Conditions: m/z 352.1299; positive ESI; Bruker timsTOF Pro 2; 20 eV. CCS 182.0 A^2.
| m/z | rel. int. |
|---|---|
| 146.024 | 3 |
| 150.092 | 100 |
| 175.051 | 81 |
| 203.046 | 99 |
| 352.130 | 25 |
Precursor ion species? [M+H]+
Determine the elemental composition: C19H17N3O4
Name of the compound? 3-[2-(7-hydroxy-1,2,3,4-tetrahydroisoquinolin-2-yl)-2-oxoethyl]-1,2,3,4-tetrahydroquinazoline-2,4-dione
In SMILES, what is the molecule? O=C(Cn1c(=O)[nH]c2ccccc2c1=O)N1CCc2ccc(O)cc2C1
